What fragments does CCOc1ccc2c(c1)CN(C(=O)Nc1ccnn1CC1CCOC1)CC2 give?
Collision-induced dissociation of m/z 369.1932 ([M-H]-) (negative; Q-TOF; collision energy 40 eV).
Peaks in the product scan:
"MZ","RelativeIntensity"
"136.0876","100"
"82.0401","75"
"146.0608","66"
"166.0986","62"
"174.0560","48"
"145.0526","27"
"369.1897","24"
"192.0781","23"
CCS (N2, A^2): 197.8
